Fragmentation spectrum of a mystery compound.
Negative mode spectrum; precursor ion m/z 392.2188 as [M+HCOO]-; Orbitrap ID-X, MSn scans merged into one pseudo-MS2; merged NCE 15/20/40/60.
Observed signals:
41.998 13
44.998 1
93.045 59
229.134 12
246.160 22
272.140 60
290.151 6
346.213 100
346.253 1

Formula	C19H29N3O3
Smiles	CC(NC(=O)OC(C)(C)C)C1CCC(C(=O)Nc2ccncc2)CC1
